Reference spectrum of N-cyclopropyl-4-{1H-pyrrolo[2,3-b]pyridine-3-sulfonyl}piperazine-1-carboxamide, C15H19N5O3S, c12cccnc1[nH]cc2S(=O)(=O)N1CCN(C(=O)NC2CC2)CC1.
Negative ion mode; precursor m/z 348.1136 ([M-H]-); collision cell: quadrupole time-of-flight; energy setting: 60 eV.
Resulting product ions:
{"peaks": [[115.0294, 218], [116.0372, 1000], [132.0331, 305], [179.9999, 114]]}
